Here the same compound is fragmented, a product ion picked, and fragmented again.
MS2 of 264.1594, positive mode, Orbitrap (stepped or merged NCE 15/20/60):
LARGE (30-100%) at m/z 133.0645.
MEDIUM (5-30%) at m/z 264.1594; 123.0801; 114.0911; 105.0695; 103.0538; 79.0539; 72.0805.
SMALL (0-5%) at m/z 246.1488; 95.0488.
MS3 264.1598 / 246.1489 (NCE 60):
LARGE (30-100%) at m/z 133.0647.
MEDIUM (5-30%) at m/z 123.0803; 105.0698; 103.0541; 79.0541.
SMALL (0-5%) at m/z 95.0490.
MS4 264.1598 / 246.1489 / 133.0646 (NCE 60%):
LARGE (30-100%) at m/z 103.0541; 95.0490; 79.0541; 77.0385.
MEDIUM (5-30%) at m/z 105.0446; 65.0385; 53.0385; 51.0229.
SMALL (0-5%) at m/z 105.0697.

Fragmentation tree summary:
C15H22NO3+, minus H2O gives C15H20NO2+, minus C6H11NO gives C9H9O+
adduct: [M+H]+
formula: C15H21NO3
smiles: CCc1ccc(C(=O)N(CCC(=O)O)C(C)C)cc1
